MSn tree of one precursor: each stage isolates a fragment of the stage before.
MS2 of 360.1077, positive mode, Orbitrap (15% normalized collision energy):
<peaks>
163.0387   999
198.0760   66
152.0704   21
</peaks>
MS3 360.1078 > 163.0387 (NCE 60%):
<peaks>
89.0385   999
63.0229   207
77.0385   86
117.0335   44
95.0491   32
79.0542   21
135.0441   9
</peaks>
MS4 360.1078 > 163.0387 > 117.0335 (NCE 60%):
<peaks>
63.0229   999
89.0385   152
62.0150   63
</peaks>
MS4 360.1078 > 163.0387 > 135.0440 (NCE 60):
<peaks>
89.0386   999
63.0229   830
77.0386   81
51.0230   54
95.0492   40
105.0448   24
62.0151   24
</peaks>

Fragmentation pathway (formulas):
C18H18NO7+ -(C9H11NO4)-> C9H7O3+ -(CH2O2)-> C8H5O+
C18H18NO7+ -(C9H11NO4)-> C9H7O3+ -(CO)-> C8H7O2+
1. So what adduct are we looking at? [M+H]+
2. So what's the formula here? C18H17NO7
3. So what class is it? Organic acids and derivatives > Carboxylic acids and derivatives > Amino acids, peptides, and analogues
4. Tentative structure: O=C(C=Cc1ccc(O)c(O)c1)NC(Cc1ccc(O)c(O)c1)C(=O)O
5. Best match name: trans-Clovamide
6. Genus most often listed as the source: Trifolium
